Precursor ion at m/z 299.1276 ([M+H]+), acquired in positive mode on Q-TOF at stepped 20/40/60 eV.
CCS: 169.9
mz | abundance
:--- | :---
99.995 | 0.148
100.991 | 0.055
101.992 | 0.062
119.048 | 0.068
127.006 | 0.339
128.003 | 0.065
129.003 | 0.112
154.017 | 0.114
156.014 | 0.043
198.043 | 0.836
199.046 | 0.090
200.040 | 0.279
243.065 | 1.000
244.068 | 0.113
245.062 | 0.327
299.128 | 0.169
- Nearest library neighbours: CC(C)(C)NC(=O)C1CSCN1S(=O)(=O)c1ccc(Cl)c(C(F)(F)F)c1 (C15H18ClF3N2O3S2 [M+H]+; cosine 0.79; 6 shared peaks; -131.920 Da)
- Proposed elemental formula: C13H19ClN4O2
- For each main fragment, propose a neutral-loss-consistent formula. 243.065 C9H12ClN4O2+; 198.043 C8H9ClN3O+; 154.017 C6H5ClN3+; 128.003 C4H3ClN3+
- Give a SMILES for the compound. CC(C)(C)NC(=O)c1nc(N2CCOCC2)ncc1Cl
